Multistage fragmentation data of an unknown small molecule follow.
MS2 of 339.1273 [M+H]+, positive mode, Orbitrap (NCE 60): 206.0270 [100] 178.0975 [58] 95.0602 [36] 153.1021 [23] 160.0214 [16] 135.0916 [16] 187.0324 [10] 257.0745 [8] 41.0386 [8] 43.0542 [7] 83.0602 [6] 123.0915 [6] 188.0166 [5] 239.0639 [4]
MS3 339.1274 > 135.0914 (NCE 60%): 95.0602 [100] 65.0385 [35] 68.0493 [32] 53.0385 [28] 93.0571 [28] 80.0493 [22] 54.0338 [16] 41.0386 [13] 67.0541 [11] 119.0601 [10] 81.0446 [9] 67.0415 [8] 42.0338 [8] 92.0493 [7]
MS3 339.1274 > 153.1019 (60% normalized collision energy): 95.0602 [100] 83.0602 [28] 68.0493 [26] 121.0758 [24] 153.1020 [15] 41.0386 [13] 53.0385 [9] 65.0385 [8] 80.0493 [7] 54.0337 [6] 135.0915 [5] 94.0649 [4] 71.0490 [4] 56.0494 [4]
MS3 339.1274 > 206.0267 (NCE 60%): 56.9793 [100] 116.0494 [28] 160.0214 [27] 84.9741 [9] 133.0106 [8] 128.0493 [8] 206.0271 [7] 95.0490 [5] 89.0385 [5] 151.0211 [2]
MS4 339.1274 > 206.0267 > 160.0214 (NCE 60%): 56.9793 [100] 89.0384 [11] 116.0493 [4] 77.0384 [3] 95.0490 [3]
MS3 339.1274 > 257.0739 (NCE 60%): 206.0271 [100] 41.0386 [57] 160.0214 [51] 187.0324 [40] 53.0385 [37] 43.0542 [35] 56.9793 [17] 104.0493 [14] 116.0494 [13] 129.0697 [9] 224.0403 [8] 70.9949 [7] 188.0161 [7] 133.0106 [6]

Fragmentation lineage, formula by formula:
C18H19N4OS+ -(C10H8N2OS)-> C8H11N2+
C18H19N4OS+ -(C4H6N2)-> C14H13N2OS+
What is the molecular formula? C18H18N4OS
Elucidated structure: Cc1cnn(CC2CN(C(=O)c3csc(-c4ccccc4)n3)C2)c1
